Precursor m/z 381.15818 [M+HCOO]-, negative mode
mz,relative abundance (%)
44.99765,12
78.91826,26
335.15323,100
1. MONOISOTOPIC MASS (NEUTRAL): 336.1605
2. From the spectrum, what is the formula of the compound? C18H25ClN2O2
3. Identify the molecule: 4-chloro-3-[(cyclopentylacetyl)amino]-N-isobutylbenzamide
4. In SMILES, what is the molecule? CC(C)CNC(=O)c1ccc(Cl)c(NC(=O)CC2CCCC2)c1
5. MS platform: Orbitrap ID-X
6. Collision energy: stepped or merged NCE 15/20/60
